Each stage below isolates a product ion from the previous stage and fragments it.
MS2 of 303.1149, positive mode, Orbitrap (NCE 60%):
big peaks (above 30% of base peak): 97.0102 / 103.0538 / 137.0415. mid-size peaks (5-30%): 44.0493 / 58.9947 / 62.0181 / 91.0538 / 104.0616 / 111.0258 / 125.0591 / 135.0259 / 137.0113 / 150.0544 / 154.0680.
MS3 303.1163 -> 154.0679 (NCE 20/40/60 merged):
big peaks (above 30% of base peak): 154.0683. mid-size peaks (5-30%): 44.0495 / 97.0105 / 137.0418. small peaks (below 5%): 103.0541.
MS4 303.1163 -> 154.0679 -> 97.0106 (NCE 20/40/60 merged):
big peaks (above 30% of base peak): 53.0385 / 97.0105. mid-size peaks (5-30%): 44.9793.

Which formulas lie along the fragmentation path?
C16H19N2O2S+ -(C8H7NO2)-> C8H12NS+ -(C3H7N)-> C5H5S+
ADDUCT	[M+H]+
FORMULA	C16H18N2O2S
SMILES	C(=O)(Nc1cccc(OC)c1)N1CCC(c2cccs2)C1
